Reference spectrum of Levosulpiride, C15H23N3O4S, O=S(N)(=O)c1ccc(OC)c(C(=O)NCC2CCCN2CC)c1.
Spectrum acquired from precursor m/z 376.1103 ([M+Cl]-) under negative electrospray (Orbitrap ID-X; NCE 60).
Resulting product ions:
mz: 58.0293, int: 47
mz: 77.9649, int: 25
mz: 79.9805, int: 44
mz: 125.0711, int: 24
mz: 127.0506, int: 24
mz: 156.0115, int: 100
mz: 247.1434, int: 23
